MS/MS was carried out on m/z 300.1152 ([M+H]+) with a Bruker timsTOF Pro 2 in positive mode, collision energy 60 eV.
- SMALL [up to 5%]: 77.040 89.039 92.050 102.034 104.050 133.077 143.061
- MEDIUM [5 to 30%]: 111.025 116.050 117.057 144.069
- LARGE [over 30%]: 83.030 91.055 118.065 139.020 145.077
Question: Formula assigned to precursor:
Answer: C16H15FN3O2+
Question: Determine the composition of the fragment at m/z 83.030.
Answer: C5H4F+
Question: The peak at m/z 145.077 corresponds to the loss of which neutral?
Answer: C7H6FNO2
Question: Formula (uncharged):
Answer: C16H14FN3O2
Question: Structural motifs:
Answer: amide; phenol; benzene ring; imidazole; aryl fluoride
Question: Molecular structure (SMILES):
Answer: Cc1cccc2[nH]c(CNC(=O)c3ccc(O)cc3F)nc12
